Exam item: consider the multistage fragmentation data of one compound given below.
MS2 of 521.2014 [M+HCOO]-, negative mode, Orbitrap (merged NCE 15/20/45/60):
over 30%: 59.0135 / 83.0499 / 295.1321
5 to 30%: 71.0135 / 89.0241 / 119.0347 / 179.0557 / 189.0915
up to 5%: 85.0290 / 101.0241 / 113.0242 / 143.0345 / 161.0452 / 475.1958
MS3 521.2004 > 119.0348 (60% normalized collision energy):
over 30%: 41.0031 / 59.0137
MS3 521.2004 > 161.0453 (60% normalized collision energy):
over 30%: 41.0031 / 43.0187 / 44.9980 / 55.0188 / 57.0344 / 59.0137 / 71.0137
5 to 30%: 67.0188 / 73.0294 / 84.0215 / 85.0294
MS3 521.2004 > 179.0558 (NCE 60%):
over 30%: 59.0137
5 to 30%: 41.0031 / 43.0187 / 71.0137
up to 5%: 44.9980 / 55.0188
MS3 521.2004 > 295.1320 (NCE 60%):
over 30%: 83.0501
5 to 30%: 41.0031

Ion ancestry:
C26H33O11- -(C22H26O7)-> C4H7O4-
C26H33O11- -(C20H24O6)-> C6H9O5-
C26H33O11- -(C20H22O5)-> C6H11O6-
C26H33O11- -(C7H14O8)-> C19H19O3-
Question: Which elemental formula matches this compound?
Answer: C25H32O9
Question: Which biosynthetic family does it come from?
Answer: Shikimates and Phenylpropanoids / Diarylheptanoids
Question: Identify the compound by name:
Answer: 1,7-bis(4-hydroxyphenyl)-5-[(2R,3R,4S,5S,6R)-3,4,5-trihydroxy-6-(hydroxymethyl)oxan-2-yl]oxyheptan-3-one
Question: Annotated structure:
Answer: O=C(CCc1ccc(O)cc1)CC(CCc1ccc(O)cc1)OC1OC(CO)C(O)C(O)C1O
Question: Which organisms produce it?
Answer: Betula platyphylla, Betula pendula, Alnus japonica, among others
